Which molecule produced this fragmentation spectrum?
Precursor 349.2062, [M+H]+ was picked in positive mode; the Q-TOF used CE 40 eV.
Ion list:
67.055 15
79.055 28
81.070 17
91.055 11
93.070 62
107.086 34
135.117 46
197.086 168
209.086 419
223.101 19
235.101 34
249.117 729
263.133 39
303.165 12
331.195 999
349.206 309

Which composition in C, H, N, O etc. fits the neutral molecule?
C18H28N4OS
Output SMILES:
C1(C2CCCCC2O)CCCN1c1cc(N2CCSCC2)ncn1
